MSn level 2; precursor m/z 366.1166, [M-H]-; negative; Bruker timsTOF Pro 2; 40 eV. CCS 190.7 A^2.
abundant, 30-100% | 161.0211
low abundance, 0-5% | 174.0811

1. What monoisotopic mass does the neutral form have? 367.1256
2. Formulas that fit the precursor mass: C16H16F3N5O2 (-4.7 ppm), C11H22FN7O2S2 (-5.9 ppm), C8H21Cl2F2N9O (+6.7 ppm); 93 CHNOPSFCl formulas within 10 ppm
3. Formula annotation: C16H16F3N5O2
4. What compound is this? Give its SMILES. Cc1cc(NCC(O)COc2cccc(C(F)(F)F)c2)n2ncnc2n1
5. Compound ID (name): 1-({5-methyl-[1,2,4]triazolo[1,5-a]pyrimidin-7-yl}amino)-3-[3-(trifluoromethyl)phenoxy]propan-2-ol
